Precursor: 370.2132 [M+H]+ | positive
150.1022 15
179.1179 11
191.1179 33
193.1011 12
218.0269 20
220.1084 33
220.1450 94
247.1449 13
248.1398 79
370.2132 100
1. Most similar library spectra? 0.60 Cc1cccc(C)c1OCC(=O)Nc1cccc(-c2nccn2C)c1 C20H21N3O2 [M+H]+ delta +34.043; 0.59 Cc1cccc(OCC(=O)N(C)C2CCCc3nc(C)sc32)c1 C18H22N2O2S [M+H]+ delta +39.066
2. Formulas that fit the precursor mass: C14H27N9OS (0.0 ppm), C21H27N3O3 (+1.8 ppm), C18H34ClF2NS (-2.5 ppm), C19H32NO4P (-2.6 ppm); 24 CHNOPSFCl formulas within 5 ppm
3. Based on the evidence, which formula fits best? C21H27N3O3
4. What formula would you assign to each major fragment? 248.1398 C13H18N3O2+, 220.1450 C12H18N3O+, 220.1084 C11H14N3O2+, 191.1179 C11H15N2O+, 179.1179 C10H15N2O+, 150.1022 C8H12N3+
5. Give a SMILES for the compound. Cc1ccc(C)c(OCC(=O)N2CCC3CCC32c2nnc(C(C)C)o2)c1
6. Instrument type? Orbitrap ID-X
7. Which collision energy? NCE 20
